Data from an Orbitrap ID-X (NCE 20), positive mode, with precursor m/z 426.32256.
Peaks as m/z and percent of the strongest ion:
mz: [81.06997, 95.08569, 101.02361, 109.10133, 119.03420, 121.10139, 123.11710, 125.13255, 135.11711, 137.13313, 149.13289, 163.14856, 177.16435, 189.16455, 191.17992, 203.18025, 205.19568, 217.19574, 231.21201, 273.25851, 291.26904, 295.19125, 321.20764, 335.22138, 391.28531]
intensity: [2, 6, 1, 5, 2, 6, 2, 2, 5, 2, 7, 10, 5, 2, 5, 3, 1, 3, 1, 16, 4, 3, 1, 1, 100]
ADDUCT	[M+NH4]+
PRECURSOR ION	C24H44NO5+
FRAGMENTS	391.28531 C24H39O4+; 273.25851 C20H33+; 163.14856 C12H19+
FORMULA	C24H40O5
CLASS	Prenol lipids / Diterpenoids
SMILES	C=C1CCC2C(C)(C)C(O)CCC2(C)C1CCC(C)CCOC(=O)CCC(=O)O
